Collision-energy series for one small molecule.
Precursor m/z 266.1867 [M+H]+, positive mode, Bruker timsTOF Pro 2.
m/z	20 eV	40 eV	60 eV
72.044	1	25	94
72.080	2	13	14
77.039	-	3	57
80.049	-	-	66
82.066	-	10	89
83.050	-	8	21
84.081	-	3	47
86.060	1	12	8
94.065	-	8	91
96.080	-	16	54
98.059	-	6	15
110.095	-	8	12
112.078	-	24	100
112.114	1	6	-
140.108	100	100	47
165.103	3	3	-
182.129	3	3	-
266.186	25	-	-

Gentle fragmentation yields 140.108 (C8H14NO+) as the main ion, while stronger fragmentation makes 112.078 (C6H10NO+) the main ion.
Main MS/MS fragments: 140.108 C8H14NO+, 112.078 C6H10NO+, 110.095 C7H12N+, 98.059 C5H8NO+, 96.080 C6H10N+, 94.065 C6H8N+, 86.060 C4H8NO+, 84.081 C5H10N+
Formula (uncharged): C14H23N3O2
Enter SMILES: CC(C)(C)c1nc(CN2CCOCC3(CC3)C2)no1
Exam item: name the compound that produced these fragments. 8-[(5-tert-butyl-1,2,4-oxadiazol-3-yl)methyl]-5-oxa-8-azaspiro[2.6]nonane
